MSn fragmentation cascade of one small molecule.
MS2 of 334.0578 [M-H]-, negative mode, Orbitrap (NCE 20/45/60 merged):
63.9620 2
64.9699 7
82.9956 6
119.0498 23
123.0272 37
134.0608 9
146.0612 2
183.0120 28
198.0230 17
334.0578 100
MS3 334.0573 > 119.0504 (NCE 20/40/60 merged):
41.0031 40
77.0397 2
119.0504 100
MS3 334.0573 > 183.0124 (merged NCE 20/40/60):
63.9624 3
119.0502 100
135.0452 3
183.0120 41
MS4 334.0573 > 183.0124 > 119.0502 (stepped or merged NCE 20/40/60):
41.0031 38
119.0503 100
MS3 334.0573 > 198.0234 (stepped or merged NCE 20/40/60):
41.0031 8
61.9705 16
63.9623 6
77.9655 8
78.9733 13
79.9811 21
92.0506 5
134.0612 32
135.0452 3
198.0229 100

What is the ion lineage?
C16H16NO3S2- -(C8H9NO2S2)-> C8H7O-
C16H16NO3S2- -(C8H9NS)-> C8H7O3S- -(O2S)-> C8H7O-
C16H16NO3S2- -(C8H8S)-> C8H8NO3S-
Q: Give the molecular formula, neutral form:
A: C16H17NO3S2
Q: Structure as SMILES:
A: CC(=O)c1cccc(S(=O)(=O)NCC2(c3cccs3)CC2)c1
